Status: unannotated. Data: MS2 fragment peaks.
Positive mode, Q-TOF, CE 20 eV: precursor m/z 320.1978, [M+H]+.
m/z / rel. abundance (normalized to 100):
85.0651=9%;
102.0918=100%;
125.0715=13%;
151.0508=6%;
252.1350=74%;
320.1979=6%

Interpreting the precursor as [M+H]+ gives M = 320.1978 - 1.0073, i.e. 319.1905 Da.
For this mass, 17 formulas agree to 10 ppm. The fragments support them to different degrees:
C14H26FN3O4 -0.7 ppm, 60%
C10H25N9OS +0.8 ppm, 60%
C17H25N3O3 +2.9 ppm, 100%
C12H26ClN7O +5.6 ppm, 97%
C11H26N7O2P +6.2 ppm, 97%
Coverage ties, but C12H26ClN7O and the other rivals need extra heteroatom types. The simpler C17H25N3O3 is right (+2.9 ppm; RDBE 7).
Annotated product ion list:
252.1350 C12H18N3O3+, loss of C5H8
151.0508 C7H7N2O2+, loss of C10H19NO
125.0715 C6H9N2O+, loss of C11H17NO2
102.0918 C5H12NO+, loss of C12H14N2O2
85.0651 C5H9O+, loss of C12H17N3O2
Substructure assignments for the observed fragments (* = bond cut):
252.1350 *Oc1cc(CNC(=O)NCC2CCCO2)ccn1
151.0508 *Oc1cc(CNC(*)=O)ccn1
125.0715 *NCc1ccnc(O*)c1
102.0918 *NCC1CCCO1
It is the C17H25N3O3 compound drawn as O=C(NCc1ccnc(OC2CCCC2)c1)NCC1CCCO1.
